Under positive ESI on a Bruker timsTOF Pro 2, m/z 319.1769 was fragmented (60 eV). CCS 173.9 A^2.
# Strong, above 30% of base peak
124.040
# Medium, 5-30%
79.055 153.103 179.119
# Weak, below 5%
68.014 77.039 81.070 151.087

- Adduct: [M+H]+
- Neutral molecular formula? C16H22N4O3
- Which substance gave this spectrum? (2S,3S)-3-(5-ethyl-1,3,4-oxadiazol-2-yl)-1-(5-ethyl-1,3-oxazole-4-carbonyl)-2-methylpiperidine
- 2D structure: C1CCC(c2nnc(CC)o2)C(C)N1C(=O)c1ncoc1CC
